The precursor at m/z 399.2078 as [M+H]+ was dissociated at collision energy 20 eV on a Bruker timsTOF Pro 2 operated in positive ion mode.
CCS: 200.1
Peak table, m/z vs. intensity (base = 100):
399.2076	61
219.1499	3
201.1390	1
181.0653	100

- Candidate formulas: C10H26F4N8O4 (-2.0 ppm), C26H26N2O2 (+2.8 ppm), C19H31N2O5P (+8.7 ppm); 84 CHNOPSFCl formulas within 10 ppm
- Best-fit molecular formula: C26H26N2O2
- Give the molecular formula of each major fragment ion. 181.0653 C13H9O+
- SMILES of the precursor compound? N1(C(=O)c2ccccc2-c2ccccc2)CCC(C(=O)NCc2ccccc2)CC1
- Annotated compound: N-benzyl-1-{[1,1'-biphenyl]-2-carbonyl}piperidine-4-carboxamide
